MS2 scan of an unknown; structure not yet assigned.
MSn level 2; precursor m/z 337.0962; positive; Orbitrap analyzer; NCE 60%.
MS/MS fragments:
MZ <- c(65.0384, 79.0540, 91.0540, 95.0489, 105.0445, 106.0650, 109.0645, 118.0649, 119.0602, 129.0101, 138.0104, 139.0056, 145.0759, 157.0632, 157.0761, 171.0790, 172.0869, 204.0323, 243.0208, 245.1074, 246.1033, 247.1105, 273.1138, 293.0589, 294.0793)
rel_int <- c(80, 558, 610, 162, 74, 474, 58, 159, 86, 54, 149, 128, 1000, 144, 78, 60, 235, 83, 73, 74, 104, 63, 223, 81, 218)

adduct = [M+H]+
neutral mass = 336.0890
precursor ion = C17H14ClN6+
formula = C17H13ClN6
rdbe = 14
groups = benzene ring; pyrazole; aryl chloride
smiles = Cc1ccc(-n2nnnc2-c2cnn(-c3ccc(Cl)cc3)c2)cc1
